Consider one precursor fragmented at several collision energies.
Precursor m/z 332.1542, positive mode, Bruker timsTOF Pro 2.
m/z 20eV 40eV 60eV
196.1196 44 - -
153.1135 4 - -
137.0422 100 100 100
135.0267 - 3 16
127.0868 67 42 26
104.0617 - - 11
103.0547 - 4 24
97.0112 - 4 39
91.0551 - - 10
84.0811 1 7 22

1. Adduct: [M+H]+
2. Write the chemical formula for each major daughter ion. 196.1196 C8H14N5O+, 137.0422 C8H9S+, 135.0267 C8H7S+, 127.0868 C6H11N2O+, 97.0112 C5H5S+, 84.0811 C5H10N+
3. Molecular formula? C16H21N5OS
4. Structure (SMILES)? O=C(NC1CCCc2sccc21)N1CCCC1Cn1ccnn1
